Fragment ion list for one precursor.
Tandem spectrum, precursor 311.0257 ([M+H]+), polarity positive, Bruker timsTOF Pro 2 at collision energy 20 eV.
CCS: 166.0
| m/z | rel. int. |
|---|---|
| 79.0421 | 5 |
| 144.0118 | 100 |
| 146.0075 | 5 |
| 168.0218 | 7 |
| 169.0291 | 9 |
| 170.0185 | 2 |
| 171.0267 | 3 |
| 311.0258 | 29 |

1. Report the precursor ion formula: C13H12ClN2O3S+
2. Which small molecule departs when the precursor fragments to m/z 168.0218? C5H5NO2S
3. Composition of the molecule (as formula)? C13H11ClN2O3S
4. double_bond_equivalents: 9
5. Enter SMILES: O=S(=O)(c1cccnc1)N1CCOc2ccc(Cl)cc21
